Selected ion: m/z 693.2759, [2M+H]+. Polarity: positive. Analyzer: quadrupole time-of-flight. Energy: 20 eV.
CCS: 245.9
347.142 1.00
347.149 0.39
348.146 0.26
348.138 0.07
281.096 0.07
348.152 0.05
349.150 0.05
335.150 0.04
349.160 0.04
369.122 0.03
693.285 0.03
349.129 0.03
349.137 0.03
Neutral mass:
346.1351
Formula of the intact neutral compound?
C18H22N2O3S
